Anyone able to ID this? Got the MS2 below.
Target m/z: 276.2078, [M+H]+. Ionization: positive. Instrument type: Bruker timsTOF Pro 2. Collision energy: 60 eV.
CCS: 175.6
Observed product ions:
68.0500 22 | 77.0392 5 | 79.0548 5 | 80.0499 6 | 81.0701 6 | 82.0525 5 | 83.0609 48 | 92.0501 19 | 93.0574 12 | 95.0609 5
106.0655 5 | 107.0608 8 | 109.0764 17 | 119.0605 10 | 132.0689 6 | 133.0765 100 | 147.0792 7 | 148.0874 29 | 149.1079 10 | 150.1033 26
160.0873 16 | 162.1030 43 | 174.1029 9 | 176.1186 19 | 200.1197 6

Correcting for [M+H]+, the parent compound comes out at 276.2078 - 1.0073 = 275.2005 Da.
10 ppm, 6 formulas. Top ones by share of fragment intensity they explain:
C13H26FN3O2 -1.4 ppm, 18%
C16H25N3O +2.8 ppm, 99%
C9H22FN9 +8.4 ppm, 39%
C13H29N3OS -9.5 ppm, 18%
The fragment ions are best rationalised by C16H25N3O (delta +2.8 ppm, RDBE 6).
Fragment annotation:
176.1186 C10H14N3+, loss of C6H12O
162.1030 C9H12N3+, loss of C7H14O
160.0873 C9H10N3+, loss of C7H16O
150.1033 C8H12N3+, loss of C8H14O
148.0874 C8H10N3+, loss of C8H16O
133.0765 C8H9N2+, loss of C8H17NO
68.0500 C4H6N+, loss of C12H20N2O
Portions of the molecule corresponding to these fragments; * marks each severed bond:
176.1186 *C(*)CNc1cc(C)nc(C2CC2)n1
162.1030 *CNc1cc(C)nc(C2CC2)n1
160.0873 *CNc1cc(C)nc(C2CC2)n1
150.1033 *Nc1cc(C)nc(C2CC2)n1
Identified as C1CC1c1nc(C)cc(NCC(O)C2CCCCC2)n1 (molecular formula C16H25N3O).
